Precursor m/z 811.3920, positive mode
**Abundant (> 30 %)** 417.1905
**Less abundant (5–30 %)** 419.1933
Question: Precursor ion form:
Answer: [2M+Na]+
Question: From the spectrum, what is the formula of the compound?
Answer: C22H26N4O3
Question: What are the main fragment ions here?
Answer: 417.1905 C22H26N4NaO3+
Question: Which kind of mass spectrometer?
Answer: Bruker timsTOF Pro 2
Question: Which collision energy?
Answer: 60 eV
Question: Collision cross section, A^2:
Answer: 282.1
